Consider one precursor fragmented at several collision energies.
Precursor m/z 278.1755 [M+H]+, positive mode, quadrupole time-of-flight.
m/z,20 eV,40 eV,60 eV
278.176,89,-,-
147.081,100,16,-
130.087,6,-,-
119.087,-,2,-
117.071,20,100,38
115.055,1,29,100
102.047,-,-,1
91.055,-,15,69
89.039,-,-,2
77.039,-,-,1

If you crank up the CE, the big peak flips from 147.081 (C10H11O+) to 115.055 (C9H7+).
{"fragments": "147.081 C10H11O+; 117.071 C9H9+; 115.055 C9H7+; 91.055 C7H7+", "formula": "C16H23NO3", "smiles": "CC1COC(CO)CN1Cc1cccc2c1CCOC2", "name": "{4-[(3,4-dihydro-1H-2-benzopyran-5-yl)methyl]-5-methylmorpholin-2-yl}methanol"}
